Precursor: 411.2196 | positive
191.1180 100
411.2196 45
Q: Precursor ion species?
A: [M+H]+
Q: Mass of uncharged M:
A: 410.2118
Q: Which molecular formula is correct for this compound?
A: C23H27FN4O2
Q: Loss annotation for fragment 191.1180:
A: C12H13FN2O
Q: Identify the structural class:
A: Pyridopyrimidines
Q: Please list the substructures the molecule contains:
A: tertiary amine, benzene ring, piperidine, pyrimidine, aryl fluoride
Q: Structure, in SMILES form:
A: Cc1nc2n(c(=O)c1CCN1CCC(c3noc4cc(F)ccc34)CC1)CCCC2
Q: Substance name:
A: risperidone
Q: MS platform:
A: Orbitrap ID-X
Q: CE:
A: NCE 20
